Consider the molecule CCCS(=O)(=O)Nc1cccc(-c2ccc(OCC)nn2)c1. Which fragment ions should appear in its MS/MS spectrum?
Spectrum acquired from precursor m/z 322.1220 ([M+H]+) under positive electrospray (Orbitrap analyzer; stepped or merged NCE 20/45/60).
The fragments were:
over 30%: [160.063	187.074 [C10H9N3O+]	215.105	322.121 [C15H20N3O3S+]]
5 to 30%: [130.065	186.066 [C10H8N3O+]	294.091 [C13H16N3O3S+]]
up to 5%: [131.073]
